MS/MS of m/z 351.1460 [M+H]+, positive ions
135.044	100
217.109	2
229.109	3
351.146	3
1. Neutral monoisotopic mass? 350.1379
2. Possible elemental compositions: C12H24F2O9 (-0.3 ppm), C13H24Cl2N6O (-0.4 ppm), C19H18N4O3 (+2.4 ppm), C10H23N8O2PS (-4.3 ppm); 39 CHNOPSFCl formulas within 5 ppm
3. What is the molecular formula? C19H18N4O3
4. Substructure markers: 135.044 = methylenedioxybenzyl or methoxybenzoyl
5. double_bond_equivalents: 13
6. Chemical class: Diazines / Pyrimidines and pyrimidine derivatives
7. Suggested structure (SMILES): COc1cccc(-c2cc(NCc3ccc4c(c3)OCO4)nc(N)n2)c1
8. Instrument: Orbitrap ID-X
9. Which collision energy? NCE 45
